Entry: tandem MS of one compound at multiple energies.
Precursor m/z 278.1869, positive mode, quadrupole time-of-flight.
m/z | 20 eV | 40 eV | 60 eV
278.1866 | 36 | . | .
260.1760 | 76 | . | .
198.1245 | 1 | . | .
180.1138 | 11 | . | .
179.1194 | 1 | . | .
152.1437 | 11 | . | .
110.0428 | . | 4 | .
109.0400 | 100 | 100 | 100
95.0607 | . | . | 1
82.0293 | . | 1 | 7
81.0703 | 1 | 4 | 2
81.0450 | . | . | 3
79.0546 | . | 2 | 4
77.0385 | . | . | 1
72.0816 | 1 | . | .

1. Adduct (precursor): [M+H]+
2. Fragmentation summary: 260.1760 C15H22N3O+, 180.1138 C9H14N3O+, 152.1437 C10H18N+, 109.0400 C5H5N2O+
3. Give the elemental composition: C15H23N3O2
4. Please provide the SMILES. C(=O)(c1cnn(C)c1)N1CC(C)(C)OC2(CCCC2)C1
5. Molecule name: 7,7-dimethyl-9-(1-methyl-1H-pyrazole-4-carbonyl)-6-oxa-9-azaspiro[4.5]decane
